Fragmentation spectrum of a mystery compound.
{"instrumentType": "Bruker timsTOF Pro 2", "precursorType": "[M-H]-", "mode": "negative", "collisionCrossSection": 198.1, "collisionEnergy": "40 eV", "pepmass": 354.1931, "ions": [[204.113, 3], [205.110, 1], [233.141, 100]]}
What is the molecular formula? C19H25N5O2
Deduced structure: CCc1[nH]ccc1C(=O)N1CCC(c2cc(O)nc(N3CCCC3)n2)C1
